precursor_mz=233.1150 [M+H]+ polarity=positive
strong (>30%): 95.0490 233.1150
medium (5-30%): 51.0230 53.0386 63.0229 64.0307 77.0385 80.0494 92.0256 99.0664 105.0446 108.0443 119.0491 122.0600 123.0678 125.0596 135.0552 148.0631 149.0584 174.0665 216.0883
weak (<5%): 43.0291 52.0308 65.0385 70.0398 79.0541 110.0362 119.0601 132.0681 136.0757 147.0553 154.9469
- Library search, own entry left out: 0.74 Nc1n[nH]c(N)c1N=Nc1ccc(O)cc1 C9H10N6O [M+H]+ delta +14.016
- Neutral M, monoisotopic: 232.1073
- Formula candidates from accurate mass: C10H12N6O (+2.0 ppm), C7H13FN6O2 (-2.9 ppm), C9H16F4O2 (-4.0 ppm), C10H20N2S2 (+4.0 ppm); 5 CHNOPSFCl formulas within 5 ppm
- Formula: C10H12N6O
- Assign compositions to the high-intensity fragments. 216.0883 C10H10N5O+; 135.0552 C7H7N2O+; 95.0490 C6H7O+; 92.0256 C6H4O+; 63.0229 C5H3+
- Which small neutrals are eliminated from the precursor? H3N (ammonia) to 216.0883
- double_bond_equivalents: 8
- Candidate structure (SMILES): COc1ccc(N=Nc2c(N)n[nH]c2N)cc1
- MS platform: Orbitrap ID-X, MSn scans merged into one pseudo-MS2
- Energy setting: merged NCE 20/30/40/60
